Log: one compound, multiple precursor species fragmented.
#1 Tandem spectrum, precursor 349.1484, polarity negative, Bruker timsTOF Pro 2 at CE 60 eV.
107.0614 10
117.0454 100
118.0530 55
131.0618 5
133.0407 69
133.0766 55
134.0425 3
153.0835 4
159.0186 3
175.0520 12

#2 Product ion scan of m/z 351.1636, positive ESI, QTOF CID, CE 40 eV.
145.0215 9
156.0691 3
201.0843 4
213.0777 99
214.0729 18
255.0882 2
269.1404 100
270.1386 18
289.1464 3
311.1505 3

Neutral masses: 350.1557 from 349.1484 as [M-H]-; 350.1563 from 351.1636 as [M+H]+.
{"formula": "C17H20F2N4O2", "fragments": "from the [M+H]+ precursor, 311.1505 C17H19N4O2+, 289.1464 C15H18FN4O+, 213.0777 C11H9N4O+, 201.0843 C9H11F2N2O+, 145.0215 C5H3F2N2O+", "smiles": "CC(=O)Nc1cccc(NC(=O)c2nn(CC(C)C)cc2C(F)F)c1"}
